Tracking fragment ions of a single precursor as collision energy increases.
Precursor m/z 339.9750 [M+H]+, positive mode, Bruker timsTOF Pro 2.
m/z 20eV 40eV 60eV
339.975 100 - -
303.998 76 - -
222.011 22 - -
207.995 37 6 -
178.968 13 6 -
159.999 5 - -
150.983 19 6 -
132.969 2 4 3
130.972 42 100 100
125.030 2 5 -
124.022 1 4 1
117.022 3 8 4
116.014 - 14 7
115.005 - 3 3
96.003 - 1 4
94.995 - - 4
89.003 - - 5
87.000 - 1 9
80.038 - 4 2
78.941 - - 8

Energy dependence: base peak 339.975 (C10H12Cl2N3O2S2+) at low CE -> 130.972 (C5H4ClS+) at high CE.
{"formula": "C10H11Cl2N3O2S2", "name": "4-chloro-N-[(5-chlorothiophen-2-yl)methyl]-N,1-dimethyl-1H-pyrazole-5-sulfonamide", "smiles": "n1cc(Cl)c(S(=O)(=O)N(C)Cc2ccc(Cl)s2)n1C"}
